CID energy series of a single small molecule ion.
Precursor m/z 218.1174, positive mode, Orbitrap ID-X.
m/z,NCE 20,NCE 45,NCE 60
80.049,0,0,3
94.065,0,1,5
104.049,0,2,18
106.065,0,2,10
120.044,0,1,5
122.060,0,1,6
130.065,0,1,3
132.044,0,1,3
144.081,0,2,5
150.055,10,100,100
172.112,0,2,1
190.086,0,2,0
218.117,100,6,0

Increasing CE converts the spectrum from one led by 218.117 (C13H16NO2+) to one led by 150.055 (C8H8NO2+).
Question: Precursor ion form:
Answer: [M+H]+
Question: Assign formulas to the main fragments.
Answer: 150.055 C8H8NO2+; 106.065 C7H8N+; 104.049 C7H6N+
Question: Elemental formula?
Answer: C13H15NO2
Question: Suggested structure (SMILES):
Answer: O=C(O)C1(c2cccnc2)CC2(CCC2)C1
